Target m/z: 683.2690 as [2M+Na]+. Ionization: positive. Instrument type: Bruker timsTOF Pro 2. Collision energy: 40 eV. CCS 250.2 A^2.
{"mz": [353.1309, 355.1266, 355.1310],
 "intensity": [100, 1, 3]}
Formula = C18H22N2O2S
Precursor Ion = C36H44N4NaO4S2+
